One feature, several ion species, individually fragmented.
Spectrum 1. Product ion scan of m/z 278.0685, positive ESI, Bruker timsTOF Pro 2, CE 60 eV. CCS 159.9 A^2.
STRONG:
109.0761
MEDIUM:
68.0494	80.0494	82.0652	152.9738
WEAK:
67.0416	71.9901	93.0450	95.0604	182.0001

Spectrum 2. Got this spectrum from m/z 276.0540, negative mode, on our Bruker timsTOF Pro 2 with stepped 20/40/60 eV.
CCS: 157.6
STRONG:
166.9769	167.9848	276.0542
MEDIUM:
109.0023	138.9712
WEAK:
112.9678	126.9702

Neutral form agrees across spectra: 277.0612 from 278.0685 as [M+H]+; 277.0613 from 276.0540 as [M-H]-.
FORMULA	C9H10F3N5S
FRAGMENTS	from the [M-H]- precursor, 167.9848 C3HF3N3S-
SMILES	Cc1c(CNc2nnc(C(F)(F)F)s2)cnn1C
